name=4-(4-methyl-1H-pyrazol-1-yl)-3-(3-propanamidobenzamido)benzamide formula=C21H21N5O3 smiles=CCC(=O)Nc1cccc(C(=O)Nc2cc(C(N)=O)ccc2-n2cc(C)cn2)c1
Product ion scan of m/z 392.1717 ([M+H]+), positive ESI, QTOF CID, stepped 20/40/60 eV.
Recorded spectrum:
176.0720[999](C10H10NO2+)  148.0767[190](C9H10NO+)  375.1464[87](C21H19N4O3+)  392.1724[82](C21H22N5O3+)  92.0501[50](C6H6N+)  120.0817[43](C8H10N+)  200.0826[30](C11H10N3O+)  133.0534[21]
CCS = 196.4
